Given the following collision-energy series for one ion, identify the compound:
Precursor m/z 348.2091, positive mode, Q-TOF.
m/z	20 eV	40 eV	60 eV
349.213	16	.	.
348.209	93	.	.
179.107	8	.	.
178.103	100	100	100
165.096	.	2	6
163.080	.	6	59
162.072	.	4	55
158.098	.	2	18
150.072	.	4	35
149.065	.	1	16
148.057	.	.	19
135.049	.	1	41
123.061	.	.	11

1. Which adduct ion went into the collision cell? [M+H]+
2. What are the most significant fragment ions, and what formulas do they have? 178.103 C11H13FN+, 163.080 C10H10FN+, 162.072 C10H9FN+, 150.072 C9H9FN+, 149.065 C9H8FN+, 148.057 C9H7FN+, 135.049 C8H6FN+, 123.061 C8H8F+
3. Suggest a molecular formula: C19H26FN3O2
4. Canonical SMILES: CC(=O)N1CCC(NC(=O)CN2CCCc3c(C)ccc(F)c32)CC1
